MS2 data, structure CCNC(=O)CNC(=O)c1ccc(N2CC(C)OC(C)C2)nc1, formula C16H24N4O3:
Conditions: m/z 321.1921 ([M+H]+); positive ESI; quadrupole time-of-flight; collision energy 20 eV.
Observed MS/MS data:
161.071  33; 190.098  66; 219.113  999; 230.129  21; 248.140  282; 263.151  34; 276.135  118; 321.193  899
